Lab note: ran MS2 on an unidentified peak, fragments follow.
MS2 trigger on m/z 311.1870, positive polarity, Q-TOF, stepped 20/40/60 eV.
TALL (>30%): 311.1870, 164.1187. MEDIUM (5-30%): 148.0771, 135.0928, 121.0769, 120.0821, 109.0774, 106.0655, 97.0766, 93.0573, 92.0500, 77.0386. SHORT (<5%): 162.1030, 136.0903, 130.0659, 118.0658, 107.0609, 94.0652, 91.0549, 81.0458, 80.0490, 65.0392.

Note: [M+H]+ assumed; M = 311.1870 - 1.0073 = 310.1797 Da.
Of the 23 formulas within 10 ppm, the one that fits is C18H22N4O (+1.2 ppm, RDBE 10).
Product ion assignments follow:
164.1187 C9H14N3+, loss of C9H9NO
148.0771 C9H10NO+, loss of C9H13N3
121.0769 C7H9N2+, loss of C11H14N2O
120.0821 C8H10N+, loss of C10H13N3O
109.0774 C6H9N2+, loss of C12H14N2O
106.0655 C7H8N+, loss of C11H15N3O
92.0500 C6H6N+, loss of C12H17N3O
Which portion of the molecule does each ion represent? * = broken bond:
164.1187 *N1CCn2nc(C3CC3)cc2C1
148.0771 *C(=O)CCCc1cccnc1
120.0821 *CCCc1cccnc1
109.0774 *c1cc(C2CC2)nn1*
Note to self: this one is c1c(C2CC2)nn2c1CN(C(=O)CCCc1cccnc1)CC2, C18H22N4O.
